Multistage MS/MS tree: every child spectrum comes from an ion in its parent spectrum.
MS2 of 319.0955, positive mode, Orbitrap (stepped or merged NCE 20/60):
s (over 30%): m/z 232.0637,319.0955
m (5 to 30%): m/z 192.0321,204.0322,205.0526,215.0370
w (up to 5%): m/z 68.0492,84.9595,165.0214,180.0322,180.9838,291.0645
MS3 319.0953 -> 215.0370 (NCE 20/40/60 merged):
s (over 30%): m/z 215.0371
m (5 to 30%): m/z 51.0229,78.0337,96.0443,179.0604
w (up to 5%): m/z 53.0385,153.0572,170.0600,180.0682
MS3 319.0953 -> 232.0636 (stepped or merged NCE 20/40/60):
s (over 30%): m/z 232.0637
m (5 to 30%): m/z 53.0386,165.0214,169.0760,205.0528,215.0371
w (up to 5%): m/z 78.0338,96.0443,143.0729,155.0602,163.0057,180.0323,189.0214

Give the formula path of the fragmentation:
C15H16ClN4O2+ -(C3H8N2O2)-> C12H8ClN2+
C15H16ClN4O2+ -(C3H5NO2)-> C12H11ClN3+
{"adduct": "[M+H]+", "formula": "C15H15ClN4O2", "smiles": "O=C1OCCN1C1CCN(c2ncnc3ccc(Cl)cc23)C1"}
